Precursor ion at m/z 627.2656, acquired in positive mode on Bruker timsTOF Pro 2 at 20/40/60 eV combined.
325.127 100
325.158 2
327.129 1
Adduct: [2M+Na]+
Which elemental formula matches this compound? C15H18N4O3
Main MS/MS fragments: 325.127 C15H18N4NaO3+
What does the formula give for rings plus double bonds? 9
